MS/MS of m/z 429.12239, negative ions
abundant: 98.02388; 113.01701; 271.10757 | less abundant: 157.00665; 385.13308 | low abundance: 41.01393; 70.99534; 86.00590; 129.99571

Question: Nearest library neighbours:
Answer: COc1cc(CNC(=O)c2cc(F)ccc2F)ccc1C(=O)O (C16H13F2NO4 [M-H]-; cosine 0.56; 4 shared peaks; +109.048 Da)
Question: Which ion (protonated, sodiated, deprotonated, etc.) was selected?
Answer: [M-H]-
Question: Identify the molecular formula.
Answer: C20H22N4O5S
Question: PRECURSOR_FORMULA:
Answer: C20H21N4O5S-
Question: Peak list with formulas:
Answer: 385.13308 C19H21N4O3S-, 113.01701 C4H5N2S-, 98.02388 C4H4NO2-
Question: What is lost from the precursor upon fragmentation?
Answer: CO2 (carbon dioxide) to 385.13308
Question: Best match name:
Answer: EiM08-26631
Question: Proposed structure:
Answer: COc1ccc2[nH]cc(CCNC(=O)c3sc(NC(=O)CCC(=O)O)nc3C)c2c1
Question: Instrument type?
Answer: Orbitrap ID-X
Question: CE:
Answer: NCE 15/20/60 merged
